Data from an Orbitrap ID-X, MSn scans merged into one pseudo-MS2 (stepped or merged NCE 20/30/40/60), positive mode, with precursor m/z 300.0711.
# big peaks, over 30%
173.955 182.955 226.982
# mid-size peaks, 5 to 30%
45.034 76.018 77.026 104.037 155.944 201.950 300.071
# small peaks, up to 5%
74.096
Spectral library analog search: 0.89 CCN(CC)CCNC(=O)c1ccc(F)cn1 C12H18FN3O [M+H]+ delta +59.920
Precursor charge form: [M+H]+
Composition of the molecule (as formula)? C12H18BrN3O
Which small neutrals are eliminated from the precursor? C4H11N (diethylamine) to 226.982
Write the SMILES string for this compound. CCN(CC)CCNC(=O)c1ccc(Br)cn1
